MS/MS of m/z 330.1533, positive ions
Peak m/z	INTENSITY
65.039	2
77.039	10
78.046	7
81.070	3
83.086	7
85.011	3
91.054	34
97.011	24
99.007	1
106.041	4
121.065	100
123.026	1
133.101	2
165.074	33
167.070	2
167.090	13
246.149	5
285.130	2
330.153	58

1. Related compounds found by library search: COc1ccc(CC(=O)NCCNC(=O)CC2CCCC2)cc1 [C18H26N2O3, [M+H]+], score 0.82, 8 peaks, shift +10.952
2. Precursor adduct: [M+H]+
3. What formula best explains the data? C19H23NO2S
4. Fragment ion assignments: 167.090 C10H15S+, 165.074 C10H13S+, 121.065 C8H9O+, 97.011 C5H5S+, 91.054 C7H7+, 83.086 C6H11+, 78.046 C6H6+, 77.039 C6H5+
5. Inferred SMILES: COc1cccc(CNC(=O)C2(c3cccs3)CCCCC2)c1
6. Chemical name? N-[(3-methoxyphenyl)methyl]-1-(thiophen-2-yl)cyclohexane-1-carboxamide
7. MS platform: Bruker timsTOF Pro 2
8. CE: stepped 20/40/60 eV
9. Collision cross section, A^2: 180.1
